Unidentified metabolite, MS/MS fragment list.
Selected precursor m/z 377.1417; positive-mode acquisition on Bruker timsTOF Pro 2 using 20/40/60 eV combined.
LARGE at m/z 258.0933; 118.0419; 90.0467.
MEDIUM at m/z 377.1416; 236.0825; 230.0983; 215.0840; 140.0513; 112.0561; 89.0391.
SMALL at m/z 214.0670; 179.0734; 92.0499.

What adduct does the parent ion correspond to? [M+H]+. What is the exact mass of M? 376.1336. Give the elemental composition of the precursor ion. C21H18FN4O2+. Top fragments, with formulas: 258.0933 C15H13FNO2+, 230.0983 C14H13FNO+, 140.0513 C7H7FNO+, 112.0561 C6H7FN+, 89.0391 C7H5+. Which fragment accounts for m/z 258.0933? C15H13FNO2+. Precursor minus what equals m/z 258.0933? C6H5N3. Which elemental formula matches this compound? C21H17FN4O2. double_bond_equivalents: 15. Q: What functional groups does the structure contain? amide; methoxy; benzene ring; aryl fluoride. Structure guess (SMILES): COc1cc(F)ccc1NC(=O)c1ccc(Cn2nnc3ccccc32)cc1.
